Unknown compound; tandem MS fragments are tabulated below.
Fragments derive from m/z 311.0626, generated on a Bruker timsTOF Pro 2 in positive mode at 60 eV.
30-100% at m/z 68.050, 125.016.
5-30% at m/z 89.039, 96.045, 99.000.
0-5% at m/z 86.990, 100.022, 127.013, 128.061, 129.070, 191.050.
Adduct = [M+H]+
Formula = C14H15ClN2O2S
Smiles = Cc1nocc1CSCC(=O)NCc1cccc(Cl)c1
